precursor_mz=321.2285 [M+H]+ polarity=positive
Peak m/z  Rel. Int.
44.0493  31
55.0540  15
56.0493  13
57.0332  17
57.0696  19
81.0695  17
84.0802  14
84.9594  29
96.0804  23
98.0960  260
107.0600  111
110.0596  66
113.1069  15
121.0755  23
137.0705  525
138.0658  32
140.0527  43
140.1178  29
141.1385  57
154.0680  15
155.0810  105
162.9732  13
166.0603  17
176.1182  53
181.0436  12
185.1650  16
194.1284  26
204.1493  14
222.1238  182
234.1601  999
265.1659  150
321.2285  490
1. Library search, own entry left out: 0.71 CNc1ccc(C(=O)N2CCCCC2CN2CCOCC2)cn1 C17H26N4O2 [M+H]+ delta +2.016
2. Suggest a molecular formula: C17H28N4O2
3. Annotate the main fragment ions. 265.1659 C13H21N4O2+, 234.1601 C13H20N3O+, 222.1238 C11H16N3O2+, 137.0705 C7H9N2O+, 98.0960 C6H12N+
4. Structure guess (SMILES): c1(CN2CCCCC2CN2CCOCC2)n[nH]c2c1COCC2
5. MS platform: Orbitrap ID-X
6. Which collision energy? NCE 20/30/60 merged
